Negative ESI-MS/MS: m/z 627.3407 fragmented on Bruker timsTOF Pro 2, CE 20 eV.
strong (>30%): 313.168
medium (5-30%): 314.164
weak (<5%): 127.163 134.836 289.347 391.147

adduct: [2M-H]-
formula: C17H22N4O2
fragments: 313.168 C17H21N4O2-
